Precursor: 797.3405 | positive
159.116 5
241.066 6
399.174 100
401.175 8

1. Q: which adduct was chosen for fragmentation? [2M+H]+
2. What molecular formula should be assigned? C22H26N2O3S
3. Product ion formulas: 159.116 C12H15+
4. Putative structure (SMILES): CC(C)c1ccc2c(c1)C(NC(=O)c1cc3c(c(S(N)(=O)=O)c1)CCC3)CC2
5. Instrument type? Bruker timsTOF Pro 2
6. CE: 20 eV
7. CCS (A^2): 285.1
